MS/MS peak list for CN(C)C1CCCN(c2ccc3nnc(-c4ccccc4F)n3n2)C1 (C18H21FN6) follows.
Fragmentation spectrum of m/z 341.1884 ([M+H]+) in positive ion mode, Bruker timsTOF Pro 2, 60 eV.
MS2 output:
93.0471:297 120.0815:255 122.0408:217 136.0440:196 213.0592:323[C11H6FN4+] 215.0739:802[C11H8FN4+] 242.0848:999[C12H9FN5+] 268.1002:187[C14H11FN5+]
Ion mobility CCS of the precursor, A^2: 175.5
